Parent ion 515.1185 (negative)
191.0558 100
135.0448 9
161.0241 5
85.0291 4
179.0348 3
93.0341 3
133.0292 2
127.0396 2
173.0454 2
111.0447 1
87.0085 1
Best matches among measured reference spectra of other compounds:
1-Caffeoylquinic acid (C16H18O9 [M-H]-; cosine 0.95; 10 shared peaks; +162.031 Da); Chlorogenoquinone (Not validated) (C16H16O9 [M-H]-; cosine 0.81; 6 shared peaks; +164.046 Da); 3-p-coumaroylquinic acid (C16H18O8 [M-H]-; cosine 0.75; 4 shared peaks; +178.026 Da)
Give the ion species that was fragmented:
[M-H]-
Exact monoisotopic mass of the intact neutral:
516.1268
Possible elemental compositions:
C21H24Cl2F2N6O3 (+0.5 ppm), C29H22ClFN2O4 (+1.1 ppm), C17H25ClF3N6O5P (-1.3 ppm), C19H37Cl2F2O3PS2 (-1.8 ppm), C25H24O12 (-1.9 ppm); 285 CHNOPSFCl formulas within 5 ppm
Formula:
C25H24O12
The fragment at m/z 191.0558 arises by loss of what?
C18H12O6
Compound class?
Organic oxygen compounds > Organooxygen compounds > Alcohols and polyols
Biosynthetic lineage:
Shikimates and Phenylpropanoids; Phenylpropanoids (C6-C3)
Best-matching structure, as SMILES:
O=C(C=Cc1ccc(O)c(O)c1)OC1CC(OC(=O)C=Cc2ccc(O)c(O)c2)(C(=O)O)CC(O)C1O
Name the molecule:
Cynarin
Organism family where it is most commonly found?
Asteraceae
Instrument:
Orbitrap ID-X
Which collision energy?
60% (normalized)
